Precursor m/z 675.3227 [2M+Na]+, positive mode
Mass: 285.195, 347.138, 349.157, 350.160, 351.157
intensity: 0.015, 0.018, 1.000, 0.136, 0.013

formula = C16H26N2O3S
precursor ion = C32H52N4NaO6S2+
instrument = Bruker timsTOF Pro 2
collision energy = 40 eV
ccs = 259.0
